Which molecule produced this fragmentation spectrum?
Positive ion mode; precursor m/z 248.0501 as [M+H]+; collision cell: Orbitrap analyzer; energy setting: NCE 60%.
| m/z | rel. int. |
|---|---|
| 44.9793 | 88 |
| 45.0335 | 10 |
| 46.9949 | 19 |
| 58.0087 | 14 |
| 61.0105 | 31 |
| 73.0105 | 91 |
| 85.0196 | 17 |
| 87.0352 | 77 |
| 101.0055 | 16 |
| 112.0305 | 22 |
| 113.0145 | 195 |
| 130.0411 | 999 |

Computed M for [M+H]+: 248.0501 - 1.0073 = 247.0428
Of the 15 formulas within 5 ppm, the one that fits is C8H10FN3O3S (+0.5 ppm, RDBE 5).
Assigned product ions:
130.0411 C4H5FN3O+, loss of C4H6O2S
113.0145 C4H2FN2O+, loss of C4H9NO2S
87.0352 C3H4FN2+, loss of C5H7NO3S
73.0105 C3H5S+, loss of C5H6FN3O3
61.0105 C2H5S+, loss of C6H6FN3O3
44.9793 CHS+, loss of C7H10FN3O3
What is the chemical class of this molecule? Nucleoside and nucleotide analogues / 3-thia pyrimidine nucleosides
The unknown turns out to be Emtricitabine; its formula is C8H10FN3O3S and its SMILES is Nc1nc(=O)n(C2CSC(CO)O2)cc1F.
